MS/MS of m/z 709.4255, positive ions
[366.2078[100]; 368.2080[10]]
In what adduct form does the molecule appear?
[2M+Na]+
Based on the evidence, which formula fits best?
C18H33NO3S
Instrument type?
Bruker timsTOF Pro 2
Energy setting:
60 eV
Collision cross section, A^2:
264.3
